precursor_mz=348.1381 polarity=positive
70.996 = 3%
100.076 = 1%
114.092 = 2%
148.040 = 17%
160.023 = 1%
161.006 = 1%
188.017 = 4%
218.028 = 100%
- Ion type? [M+H]+
- What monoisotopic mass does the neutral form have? 347.1304
- Candidate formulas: C10H27ClN5O2PS (-1.0 ppm), C17H21N3O3S (+1.3 ppm), C15H23F2N3S2 (+2.0 ppm), C12H25ClF2N3O2P (-9.4 ppm); 71 CHNOPSFCl formulas within 10 ppm
- Molecular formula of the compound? C17H21N3O3S
- Precursor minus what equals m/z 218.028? C6H14N2O
- Functional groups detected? secondary amine, tertiary amine, benzene ring, morpholine, thiazole
- Predicted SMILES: CN1CCOC(CNCc2csc(-c3ccc4c(c3)OCO4)n2)C1
- Structure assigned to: {[2-(1,3-dioxaindan-5-yl)-1,3-thiazol-4-yl]methyl}[(4-methylmorpholin-2-yl)methyl]amine
- MS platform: Bruker timsTOF Pro 2
- Which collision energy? 40 eV
- Collision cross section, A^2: 259.1
